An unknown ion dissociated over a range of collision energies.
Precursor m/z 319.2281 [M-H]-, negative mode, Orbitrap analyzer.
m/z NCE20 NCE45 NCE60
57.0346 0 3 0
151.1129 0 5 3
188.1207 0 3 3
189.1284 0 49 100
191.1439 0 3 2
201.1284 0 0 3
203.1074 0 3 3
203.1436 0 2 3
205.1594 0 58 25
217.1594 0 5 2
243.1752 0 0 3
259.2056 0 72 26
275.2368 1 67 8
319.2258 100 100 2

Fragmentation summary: 275.2368 C19H31O-, 259.2056 C18H27O-, 205.1594 C14H21O-, 189.1284 C13H17O-
Suggest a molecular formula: C20H32O3
Class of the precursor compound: Prenol lipids / Diterpenoids
Q: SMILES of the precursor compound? C(=O)(O)CC(C)CCC1C(C)=CC(=O)C2C(C)(C)CCCC12C
Compound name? 6-Oxocativic acid
